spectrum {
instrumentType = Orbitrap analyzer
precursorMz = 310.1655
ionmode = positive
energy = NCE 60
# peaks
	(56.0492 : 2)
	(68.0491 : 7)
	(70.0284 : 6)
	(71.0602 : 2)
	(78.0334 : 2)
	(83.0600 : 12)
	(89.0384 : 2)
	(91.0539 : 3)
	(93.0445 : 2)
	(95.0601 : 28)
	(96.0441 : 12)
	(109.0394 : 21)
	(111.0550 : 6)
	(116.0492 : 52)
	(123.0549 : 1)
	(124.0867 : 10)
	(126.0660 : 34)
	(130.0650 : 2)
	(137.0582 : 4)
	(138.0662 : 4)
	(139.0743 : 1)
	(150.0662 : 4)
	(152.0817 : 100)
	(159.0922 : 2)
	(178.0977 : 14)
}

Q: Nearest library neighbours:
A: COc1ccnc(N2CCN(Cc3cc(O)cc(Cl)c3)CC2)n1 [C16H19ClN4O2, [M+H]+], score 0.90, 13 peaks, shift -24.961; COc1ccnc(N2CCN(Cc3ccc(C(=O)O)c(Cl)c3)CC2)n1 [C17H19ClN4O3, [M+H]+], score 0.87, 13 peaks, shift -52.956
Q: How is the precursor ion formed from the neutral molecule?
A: [M+H]+
Q: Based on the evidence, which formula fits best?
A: C17H19N5O
Q: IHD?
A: 11
Q: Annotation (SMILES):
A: COc1ccnc(N2CCN(Cc3ccc(C#N)cc3)CC2)n1
